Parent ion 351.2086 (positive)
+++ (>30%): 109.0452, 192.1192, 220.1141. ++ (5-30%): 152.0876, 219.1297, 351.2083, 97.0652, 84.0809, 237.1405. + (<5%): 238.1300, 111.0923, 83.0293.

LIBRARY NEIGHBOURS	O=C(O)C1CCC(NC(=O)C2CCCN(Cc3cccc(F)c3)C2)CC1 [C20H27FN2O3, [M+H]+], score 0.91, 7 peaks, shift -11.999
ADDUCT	[M+H]+
NEUTRAL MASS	350.2006
CANDIDATE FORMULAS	C21H31ClO2 (+0.2 ppm), C19H27FN2O3 (+2.1 ppm), C19H30ClF3 (+7.2 ppm), C16H28F6O (-8.9 ppm); 34 CHNOPSFCl formulas within 10 ppm
FORMULA	C19H27FN2O3
PRECURSOR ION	C19H28FN2O3+
DIAGNOSTIC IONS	109.0452 = fluorobenzyl, 84.0809 = tetrahydropyridinium (piperidine type)
GROUPS	amide; alcohol; tertiary amine; benzene ring; piperidine; aryl fluoride
SMILES	C1COCCC1(CO)NC(=O)C1CCCN(Cc2cccc(F)c2)C1
INSTRUMENT	Bruker timsTOF Pro 2
COLLISION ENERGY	40 eV
CCS	184.8
